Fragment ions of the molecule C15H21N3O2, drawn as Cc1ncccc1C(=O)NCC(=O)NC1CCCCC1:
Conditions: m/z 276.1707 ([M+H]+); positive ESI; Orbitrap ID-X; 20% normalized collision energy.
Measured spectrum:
ProductMz RA
100.112   36
120.044   15
149.071   46
177.066   66
276.171   100
